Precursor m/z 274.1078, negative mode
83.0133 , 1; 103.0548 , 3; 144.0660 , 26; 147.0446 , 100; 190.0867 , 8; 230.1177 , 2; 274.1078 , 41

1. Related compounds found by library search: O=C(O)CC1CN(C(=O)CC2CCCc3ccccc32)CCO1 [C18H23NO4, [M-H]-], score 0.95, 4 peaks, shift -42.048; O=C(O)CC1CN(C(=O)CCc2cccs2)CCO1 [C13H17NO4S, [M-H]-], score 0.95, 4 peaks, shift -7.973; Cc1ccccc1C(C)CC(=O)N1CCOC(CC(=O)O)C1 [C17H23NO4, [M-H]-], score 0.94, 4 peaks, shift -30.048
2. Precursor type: [M-H]-
3. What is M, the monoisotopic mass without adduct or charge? 275.1158
4. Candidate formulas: C10H17F4NO3 (+2.3 ppm), C15H17NO4 (-2.5 ppm), C8H14FN7O3 (+3.1 ppm); 10 CHNOPSFCl formulas within 5 ppm
5. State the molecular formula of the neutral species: C15H17NO4
6. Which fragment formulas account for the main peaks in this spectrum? 190.0867 C11H12NO2-, 144.0660 C6H10NO3-, 103.0548 C8H7-
7. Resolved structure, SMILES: O=C(O)CC1CN(C(=O)C2Cc3ccccc32)CCO1
8. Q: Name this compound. 2-(4-{bicyclo[4.2.0]octa-1,3,5-triene-7-carbonyl}morpholin-2-yl)acetic acid
9. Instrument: Orbitrap ID-X
10. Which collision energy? NCE 20%
